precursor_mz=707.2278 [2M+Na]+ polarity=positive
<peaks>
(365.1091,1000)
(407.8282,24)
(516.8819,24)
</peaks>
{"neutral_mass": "342.1191", "formula": "C16H17F3N2O3", "instrument": "Bruker timsTOF Pro 2", "collision_energy": "40 eV", "ccs": "233.4"}
